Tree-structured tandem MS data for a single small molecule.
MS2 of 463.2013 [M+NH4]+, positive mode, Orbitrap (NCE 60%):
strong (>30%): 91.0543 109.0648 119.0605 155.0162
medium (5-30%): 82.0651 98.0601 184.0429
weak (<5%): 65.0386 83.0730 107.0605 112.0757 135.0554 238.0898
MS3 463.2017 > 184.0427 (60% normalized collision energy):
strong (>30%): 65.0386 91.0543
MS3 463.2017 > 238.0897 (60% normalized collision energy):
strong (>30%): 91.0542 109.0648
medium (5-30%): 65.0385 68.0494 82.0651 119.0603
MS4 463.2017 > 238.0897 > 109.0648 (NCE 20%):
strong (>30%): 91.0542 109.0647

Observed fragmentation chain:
C22H31N4O5S+ -(C14H21N3O3)-> C8H10NO2S+
C22H31N4O5S+ -(C10H15N3O3)-> C12H16NO2S+
{"formula": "C22H27N3O5S", "smiles": "CCOC(=O)Nc1ccc(NC(=O)C2CCN(S(=O)(=O)c3ccc(C)cc3)CC2)cc1"}
